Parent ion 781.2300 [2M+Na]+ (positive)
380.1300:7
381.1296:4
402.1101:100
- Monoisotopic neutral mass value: 379.1202
- Which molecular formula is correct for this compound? C17H21N3O5S
- Instrument: Bruker timsTOF Pro 2
- Collision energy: stepped 20/40/60 eV
- CCS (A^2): 278.2
